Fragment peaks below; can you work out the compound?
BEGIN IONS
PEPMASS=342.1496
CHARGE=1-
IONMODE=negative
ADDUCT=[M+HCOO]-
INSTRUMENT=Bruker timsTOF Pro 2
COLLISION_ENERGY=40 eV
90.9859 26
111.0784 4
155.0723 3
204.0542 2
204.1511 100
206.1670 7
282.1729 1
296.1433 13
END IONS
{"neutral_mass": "297.1511", "precursor_ion": "C15H24N3O4S-", "neutral_losses": "CH2O2 (formic acid from the adduct) to 296.1433", "formula": "C14H23N3O2S", "rdbe": "5", "smiles": "O=S1(=O)CCc2nnc(CCC3CCCCC3)n2CC1"}
